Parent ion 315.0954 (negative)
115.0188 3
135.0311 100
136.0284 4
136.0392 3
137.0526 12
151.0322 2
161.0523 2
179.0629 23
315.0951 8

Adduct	[M-H]-
Candidate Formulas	C12H20N4O2S2 (-0.3 ppm), C17H14F2N2O2 (+1.1 ppm), C10H21ClN2O7 (-3.3 ppm); 60 CHNOPSFCl formulas within 10 ppm
Formula	C17H14F2N2O2
Smiles	O=C1CCN(C(=O)Cc2cccc(F)c2)c2ccc(F)cc2N1
Instrument	Bruker timsTOF Pro 2
Collision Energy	stepped 20/40/60 eV
Ccs	169.7
